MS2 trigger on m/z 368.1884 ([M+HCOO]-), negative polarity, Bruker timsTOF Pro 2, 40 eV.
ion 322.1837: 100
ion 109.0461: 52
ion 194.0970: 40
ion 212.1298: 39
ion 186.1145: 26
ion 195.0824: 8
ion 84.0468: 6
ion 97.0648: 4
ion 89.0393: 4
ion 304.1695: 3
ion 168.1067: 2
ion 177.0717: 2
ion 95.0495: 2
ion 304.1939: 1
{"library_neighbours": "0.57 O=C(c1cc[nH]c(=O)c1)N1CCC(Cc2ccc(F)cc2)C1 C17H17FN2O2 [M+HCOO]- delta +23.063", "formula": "C18H26FNO3", "fragments": "322.1837 C18H25FNO3-, 194.0970 C14H12N-, 109.0461 C7H6F-", "neutral_losses": "CH2O2 (formic acid from the adduct) to 322.1837", "smiles": "CC(CC(=O)NC1(CCO)CCOCC1)Cc1cccc(F)c1"}
